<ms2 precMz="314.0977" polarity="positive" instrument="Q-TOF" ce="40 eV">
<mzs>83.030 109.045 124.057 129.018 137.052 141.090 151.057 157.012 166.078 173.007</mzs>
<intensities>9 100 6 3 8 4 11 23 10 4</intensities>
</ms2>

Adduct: [M+H]+
Neutral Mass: 313.0896
Precursor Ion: C13H17FN3O3S+
Fragments: 173.007 C7H6FO2S+, 157.012 C7H6FOS+, 129.018 C6H6FS+, 109.045 C7H6F+
Diagnostic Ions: 109.045 = fluorobenzyl
Formula: C13H16FN3O3S
Smiles: Cc1ccc(S(=O)(=O)Nc2noc(C(C)(C)C)n2)cc1F
Name: N-(5-tert-butyl-1,2,4-oxadiazol-3-yl)-3-fluoro-4-methylbenzene-1-sulfonamide
